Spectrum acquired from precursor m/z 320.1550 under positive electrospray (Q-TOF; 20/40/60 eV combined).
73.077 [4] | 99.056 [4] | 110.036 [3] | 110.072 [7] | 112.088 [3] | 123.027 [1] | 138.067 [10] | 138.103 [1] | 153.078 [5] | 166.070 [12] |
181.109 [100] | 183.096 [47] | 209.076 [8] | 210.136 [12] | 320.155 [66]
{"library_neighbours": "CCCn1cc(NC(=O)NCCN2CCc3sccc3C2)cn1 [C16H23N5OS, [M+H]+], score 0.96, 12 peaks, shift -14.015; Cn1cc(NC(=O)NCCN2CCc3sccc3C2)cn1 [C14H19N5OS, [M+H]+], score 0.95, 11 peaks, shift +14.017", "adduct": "[M+H]+", "formula": "C15H21N5OS", "precursor_ion": "C15H22N5OS+", "smiles": "CCn1cc(NC(=O)NCCN2CCc3sccc3C2)cn1"}
